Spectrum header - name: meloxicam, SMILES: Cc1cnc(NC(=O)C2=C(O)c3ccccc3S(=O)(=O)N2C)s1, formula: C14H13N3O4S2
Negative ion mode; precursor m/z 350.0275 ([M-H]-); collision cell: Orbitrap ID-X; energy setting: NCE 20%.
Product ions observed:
ion 44.998: 26, ion 113.017: 56 C4H5N2S-, ion 131.037: 28 C8H5NO-, ion 146.060: 762 C9H8NO-, ion 182.038: 21 C7H8N3OS-, ion 192.012: 50, ion 210.022: 356 C9H8NO3S-, ion 252.077: 32, ion 286.065: 999 C14H12N3O2S-, ion 350.026: 141 C14H12N3O4S2-
